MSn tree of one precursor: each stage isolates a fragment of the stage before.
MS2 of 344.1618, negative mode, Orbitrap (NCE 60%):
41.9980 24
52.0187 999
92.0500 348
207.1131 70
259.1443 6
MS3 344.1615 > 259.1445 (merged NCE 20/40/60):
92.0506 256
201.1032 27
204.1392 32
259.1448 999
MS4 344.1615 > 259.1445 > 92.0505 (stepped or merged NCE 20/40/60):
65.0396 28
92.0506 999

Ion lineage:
C18H22N3O4- -(C3H3NO2)-> C15H19N2O2- -(C9H13NO2)-> C6H6N-
Adduct: [M-H]-
Formula: C18H23N3O4
Smiles: CC1(C)CC(NC(=O)C2CC(C(=O)O)=NN2c2ccccc2)CCO1
